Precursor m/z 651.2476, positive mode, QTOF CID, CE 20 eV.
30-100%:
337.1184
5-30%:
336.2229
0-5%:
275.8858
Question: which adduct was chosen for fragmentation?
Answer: [2M+Na]+
Question: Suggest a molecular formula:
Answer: C14H22N2O4S
